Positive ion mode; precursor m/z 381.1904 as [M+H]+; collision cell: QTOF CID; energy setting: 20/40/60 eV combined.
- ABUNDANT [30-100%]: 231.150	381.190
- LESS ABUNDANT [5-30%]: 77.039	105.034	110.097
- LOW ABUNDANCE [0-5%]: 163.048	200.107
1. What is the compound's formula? C19H23F3N4O
2. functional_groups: amide; tertiary amine; benzene ring; piperidine; imidazole; trifluoromethyl
3. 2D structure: O=C(NCC1CCCN(Cc2nccn2CC(F)(F)F)C1)c1ccccc1
